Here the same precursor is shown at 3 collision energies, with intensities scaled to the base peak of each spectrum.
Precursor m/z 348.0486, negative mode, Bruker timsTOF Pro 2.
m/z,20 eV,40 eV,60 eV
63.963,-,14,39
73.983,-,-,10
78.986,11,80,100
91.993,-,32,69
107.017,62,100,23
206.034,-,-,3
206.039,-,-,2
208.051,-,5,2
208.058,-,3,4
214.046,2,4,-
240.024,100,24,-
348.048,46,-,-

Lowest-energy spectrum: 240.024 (C12H6N3OS-) on top. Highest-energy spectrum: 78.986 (CH3O2S-) on top.
1. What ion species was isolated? [M-H]-
2. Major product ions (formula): 240.024 C12H6N3OS-, 107.017 C3H7O2S-, 78.986 CH3O2S-, 63.963 O2S-
3. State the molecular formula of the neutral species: C15H15N3O3S2
4. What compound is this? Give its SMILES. CC(C(=O)Nc1ccc(-c2cn3ccsc3n2)cc1)S(C)(=O)=O
